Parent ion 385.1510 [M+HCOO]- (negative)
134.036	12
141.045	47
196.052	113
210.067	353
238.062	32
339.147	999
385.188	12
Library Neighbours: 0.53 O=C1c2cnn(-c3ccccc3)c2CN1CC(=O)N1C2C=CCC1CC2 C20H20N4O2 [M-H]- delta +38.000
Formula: C18H20N4O3
Fragments: 339.147 C18H19N4O3-, 238.062 C13H8N3O2-, 210.067 C12H8N3O-, 196.052 C11H6N3O-, 141.045 C9H5N2-
Smiles: O=C(CN1Cc2c(cnn2-c2ccccc2)C1=O)N1CCC(CO)C1
Name: 5-{2-[3-(hydroxymethyl)pyrrolidin-1-yl]-2-oxoethyl}-1-phenyl-1H,4H,5H,6H-pyrrolo[3,4-c]pyrazol-4-one
Instrument: Bruker timsTOF Pro 2
Collision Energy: 20/40/60 eV combined
Ccs: 191.1
